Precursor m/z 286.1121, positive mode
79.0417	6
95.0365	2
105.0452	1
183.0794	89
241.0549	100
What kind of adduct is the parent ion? [M+H]+
Empirical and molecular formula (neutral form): C14H15N5S
Fragmentation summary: 241.0549 C12H9N4S+; 183.0794 C11H9N3+; 79.0417 C5H5N+
Which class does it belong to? Organoheterocyclic compounds / Pyridines and derivatives
Compound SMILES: CN(C)C(=S)NN=C(c1ccccn1)c1ccccn1
Compound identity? Dp44mT
Instrument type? Orbitrap ID-X
Energy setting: NCE 20%
